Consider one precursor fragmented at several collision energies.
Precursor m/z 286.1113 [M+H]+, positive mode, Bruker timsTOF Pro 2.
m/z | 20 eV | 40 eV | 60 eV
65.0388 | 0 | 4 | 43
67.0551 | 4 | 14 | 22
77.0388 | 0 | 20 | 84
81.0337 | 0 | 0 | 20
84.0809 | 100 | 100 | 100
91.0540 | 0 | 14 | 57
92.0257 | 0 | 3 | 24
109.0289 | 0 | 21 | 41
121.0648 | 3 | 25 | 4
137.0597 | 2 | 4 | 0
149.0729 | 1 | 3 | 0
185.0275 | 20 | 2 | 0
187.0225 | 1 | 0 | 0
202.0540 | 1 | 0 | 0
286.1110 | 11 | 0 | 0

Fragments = 185.0275 C8H9O3S+, 121.0648 C8H9O+, 92.0257 C6H4O+, 91.0540 C7H7+, 84.0809 C5H10N+, 81.0337 C5H5O+, 77.0388 C6H5+, 67.0551 C5H7+
Formula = C13H19NO4S
Smiles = CCOc1ccc(S(=O)(=O)NCC2CCCO2)cc1
